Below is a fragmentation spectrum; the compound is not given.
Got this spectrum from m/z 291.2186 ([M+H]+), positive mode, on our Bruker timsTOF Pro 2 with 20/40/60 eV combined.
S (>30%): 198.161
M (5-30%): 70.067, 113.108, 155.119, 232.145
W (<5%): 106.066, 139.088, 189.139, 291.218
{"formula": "C16H26N4O", "smiles": "CCCNC(=O)NC1CCN(CCc2ccncc2)CC1"}
